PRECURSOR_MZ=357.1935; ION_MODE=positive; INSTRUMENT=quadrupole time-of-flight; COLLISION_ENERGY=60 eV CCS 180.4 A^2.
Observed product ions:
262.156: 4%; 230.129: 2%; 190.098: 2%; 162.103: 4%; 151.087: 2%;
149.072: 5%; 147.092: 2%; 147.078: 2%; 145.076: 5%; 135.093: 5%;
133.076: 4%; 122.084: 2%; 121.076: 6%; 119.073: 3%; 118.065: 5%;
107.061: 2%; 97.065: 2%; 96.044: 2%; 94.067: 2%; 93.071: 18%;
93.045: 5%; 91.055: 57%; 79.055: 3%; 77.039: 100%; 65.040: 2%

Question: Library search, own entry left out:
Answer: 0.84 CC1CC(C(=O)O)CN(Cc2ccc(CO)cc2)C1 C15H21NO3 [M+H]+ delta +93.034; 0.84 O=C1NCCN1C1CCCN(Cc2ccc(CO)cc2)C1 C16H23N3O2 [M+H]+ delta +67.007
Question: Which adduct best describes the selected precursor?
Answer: [M+H]+
Question: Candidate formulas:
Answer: C18H29ClN2O3 (-1.3 ppm), C12H24N10OS (+2.0 ppm), C19H24N4O3 (+3.9 ppm); 48 CHNOPSFCl formulas within 10 ppm
Question: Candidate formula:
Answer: C19H24N4O3
Question: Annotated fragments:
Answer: 149.072 C8H9N2O+, 135.093 C8H11N2+, 121.076 C7H9N2+, 118.065 C8H8N+, 93.045 C5H5N2+
Question: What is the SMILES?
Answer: C1(COc2cccnc2)CC(OC)CN1C(=O)c1cc(C)nnc1CC
